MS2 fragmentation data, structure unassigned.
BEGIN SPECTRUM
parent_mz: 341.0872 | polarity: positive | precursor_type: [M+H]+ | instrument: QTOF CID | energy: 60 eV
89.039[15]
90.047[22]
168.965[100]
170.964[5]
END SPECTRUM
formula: C15H21BrN2O2
smiles: CNC(=O)C1(COC)CCCN1Cc1ccccc1Br
name: 1-[(2-bromophenyl)methyl]-2-(methoxymethyl)-N-methylpyrrolidine-2-carboxamide
